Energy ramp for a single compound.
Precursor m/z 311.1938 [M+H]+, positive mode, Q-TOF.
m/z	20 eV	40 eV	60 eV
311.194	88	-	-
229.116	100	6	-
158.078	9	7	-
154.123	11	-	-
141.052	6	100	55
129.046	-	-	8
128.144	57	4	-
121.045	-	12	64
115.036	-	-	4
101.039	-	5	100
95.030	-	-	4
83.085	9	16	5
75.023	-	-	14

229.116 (C11H15F2N2O+) rules the low-energy spectrum, and 101.039 (C8H5+) rules the high-energy one.
1. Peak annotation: 229.116 C11H15F2N2O+, 154.123 C9H16NO+, 141.052 C8H7F2+, 128.144 C8H18N+, 121.045 C8H6F+, 101.039 C8H5+, 83.085 C6H11+, 75.023 C6H3+
2. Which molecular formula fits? C17H24F2N2O
3. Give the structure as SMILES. CCN(C(=O)NCCc1c(F)cccc1F)C1CCCCC1
